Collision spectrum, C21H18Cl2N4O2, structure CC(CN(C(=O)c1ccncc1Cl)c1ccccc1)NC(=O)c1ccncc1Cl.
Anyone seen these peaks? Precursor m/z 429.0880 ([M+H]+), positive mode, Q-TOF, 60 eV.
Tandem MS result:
76.018:6 84.984:15 106.065:4 111.995:70 114.010:4 115.054:3 118.065:3 119.073:3 134.097:6 139.990:100 197.048:5 255.068:2
